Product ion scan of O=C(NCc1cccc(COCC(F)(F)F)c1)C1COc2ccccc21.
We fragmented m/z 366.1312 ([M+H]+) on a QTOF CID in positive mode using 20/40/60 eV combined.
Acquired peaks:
[77.0394,8]
[79.0548,7]
[91.0552,19]
[103.0549,10]
[105.0707,58]
[119.0500,7]
[120.0820,10]
[131.0498,6]
[133.0656,4]
[145.0291,2]
[146.0610,3]
[178.0784,5]
[193.1018,8]
[203.0690,39]
[209.0969,21]
[221.0972,35]
[223.1119,2]
[248.1072,3]
[249.0911,3]
[266.1183,100]
Collision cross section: 178.8
